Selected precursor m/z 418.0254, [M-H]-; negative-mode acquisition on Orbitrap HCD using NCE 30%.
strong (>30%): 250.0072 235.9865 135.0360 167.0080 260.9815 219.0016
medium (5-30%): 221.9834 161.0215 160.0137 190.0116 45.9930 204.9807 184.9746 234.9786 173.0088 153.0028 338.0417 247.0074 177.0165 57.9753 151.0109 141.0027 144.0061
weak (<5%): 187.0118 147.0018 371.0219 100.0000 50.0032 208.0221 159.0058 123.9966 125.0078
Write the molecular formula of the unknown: C14H9F4N5O4S
Which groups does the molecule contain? aniline nitrogen; nitro; benzene ring; trifluoromethyl; aryl fluoride
Deduced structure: O=[N+]([O-])c1cc(C(F)(F)F)cc([N+](=O)[O-])c1NNC(=S)Nc1ccc(F)cc1
